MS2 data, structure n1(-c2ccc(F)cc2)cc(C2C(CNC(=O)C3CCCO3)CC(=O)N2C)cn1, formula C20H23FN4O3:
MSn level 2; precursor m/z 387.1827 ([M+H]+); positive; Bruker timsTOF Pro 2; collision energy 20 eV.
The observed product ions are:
Short (≤ 5 %): [213.083 215.098 225.124 241.078]
Medium (5–30 %): [110.061 260.120 387.185]
Tall (> 30 %): [272.120]
